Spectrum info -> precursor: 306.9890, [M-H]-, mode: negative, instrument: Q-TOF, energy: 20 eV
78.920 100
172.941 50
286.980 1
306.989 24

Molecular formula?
C13H10BrFN2O
rdbe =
9
Anyone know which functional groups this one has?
amide; benzene ring; pyridine; aryl fluoride; aryl bromide
Output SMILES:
Cc1cc(NC(=O)c2c(F)cccc2Br)ccn1
Which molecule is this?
2-bromo-6-fluoro-N-(2-methylpyridin-4-yl)benzamide
